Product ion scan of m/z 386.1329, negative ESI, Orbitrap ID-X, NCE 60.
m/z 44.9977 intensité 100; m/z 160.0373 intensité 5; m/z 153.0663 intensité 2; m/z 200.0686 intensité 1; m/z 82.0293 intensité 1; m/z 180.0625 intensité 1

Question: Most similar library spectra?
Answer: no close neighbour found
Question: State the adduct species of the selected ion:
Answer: [M+HCOO]-
Question: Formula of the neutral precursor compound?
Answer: C16H18F3N3O2
